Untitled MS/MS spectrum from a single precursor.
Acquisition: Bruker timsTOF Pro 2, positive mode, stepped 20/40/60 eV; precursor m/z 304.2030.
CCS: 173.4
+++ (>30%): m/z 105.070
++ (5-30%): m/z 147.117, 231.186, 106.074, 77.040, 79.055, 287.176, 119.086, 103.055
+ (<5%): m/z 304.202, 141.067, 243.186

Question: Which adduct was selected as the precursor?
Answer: [M+H]+
Question: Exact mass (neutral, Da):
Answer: 303.1947
Question: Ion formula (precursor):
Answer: C17H26N3O2+
Question: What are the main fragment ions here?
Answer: 231.186 C15H23N2+, 147.117 C11H15+, 105.070 C8H9+
Question: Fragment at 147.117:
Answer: C11H15+
Question: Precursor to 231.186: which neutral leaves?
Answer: C2H3NO2
Question: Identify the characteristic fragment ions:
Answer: 77.040 = phenyl
Question: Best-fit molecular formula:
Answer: C17H25N3O2
Question: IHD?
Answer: 7
Question: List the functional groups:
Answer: amide; lactam; tertiary amine; benzene ring; piperazine
Question: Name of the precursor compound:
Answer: 2-(4-{[2-(2-methylpropyl)phenyl]methyl}-2-oxopiperazin-1-yl)acetamide
Question: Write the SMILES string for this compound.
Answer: CC(C)Cc1ccccc1CN1CCN(CC(N)=O)C(=O)C1
